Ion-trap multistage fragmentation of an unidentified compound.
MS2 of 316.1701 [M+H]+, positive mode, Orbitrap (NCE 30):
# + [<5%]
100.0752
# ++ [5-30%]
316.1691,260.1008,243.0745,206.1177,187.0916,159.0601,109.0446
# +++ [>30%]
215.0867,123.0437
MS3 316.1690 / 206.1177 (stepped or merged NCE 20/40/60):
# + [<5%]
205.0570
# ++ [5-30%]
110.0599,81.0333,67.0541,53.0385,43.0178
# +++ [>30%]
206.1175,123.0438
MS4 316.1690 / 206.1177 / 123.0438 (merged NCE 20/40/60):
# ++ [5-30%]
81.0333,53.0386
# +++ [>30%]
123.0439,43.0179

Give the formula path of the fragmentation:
C19H23FNO2+, minus C7H7F gives C12H16NO2+
Best-fit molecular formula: C19H22FNO2. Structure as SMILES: Fc1ccccc1COc1cccc(CNCC2CCCO2)c1.
